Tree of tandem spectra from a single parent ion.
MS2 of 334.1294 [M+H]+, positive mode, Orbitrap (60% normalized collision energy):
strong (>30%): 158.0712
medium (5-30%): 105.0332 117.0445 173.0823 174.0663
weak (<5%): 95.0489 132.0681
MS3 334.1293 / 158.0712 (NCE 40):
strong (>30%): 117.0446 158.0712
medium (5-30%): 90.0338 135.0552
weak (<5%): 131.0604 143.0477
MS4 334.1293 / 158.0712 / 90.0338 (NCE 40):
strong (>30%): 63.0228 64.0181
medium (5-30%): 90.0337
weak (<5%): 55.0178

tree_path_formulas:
C18H16N5O2+, minus C9H8N2O2 gives C9H8N3+, minus C3H4N2 gives C6H4N+
Q: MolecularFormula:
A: C18H15N5O2
Q: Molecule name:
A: N-{[3-(1-METHYL-1H-1,3-BENZODIAZOL-5-YL)-1,2,4-OXADIAZOL-5-YL]METHYL}BENZAMIDE
Q: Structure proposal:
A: Cn1cnc2cc(-c3noc(CNC(=O)c4ccccc4)n3)ccc21
